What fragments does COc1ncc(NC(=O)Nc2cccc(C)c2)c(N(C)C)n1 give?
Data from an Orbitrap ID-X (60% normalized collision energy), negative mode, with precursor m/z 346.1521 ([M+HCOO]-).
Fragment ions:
mz,norm. int.
44.998,60
106.066,89
137.046,17
152.069,100
